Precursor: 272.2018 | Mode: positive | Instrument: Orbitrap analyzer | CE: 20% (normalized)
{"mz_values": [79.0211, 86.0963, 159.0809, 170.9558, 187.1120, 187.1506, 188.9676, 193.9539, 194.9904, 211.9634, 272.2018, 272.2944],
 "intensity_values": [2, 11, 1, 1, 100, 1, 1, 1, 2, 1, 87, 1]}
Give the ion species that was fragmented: [M+H]+
Neutral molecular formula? C18H25NO
Peak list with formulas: 187.1120 C13H15O+, 86.0963 C5H12N+
Elucidated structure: CC1(CCN2CCCCC2)C(=O)CCc2ccccc21
Give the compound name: Nepinalone
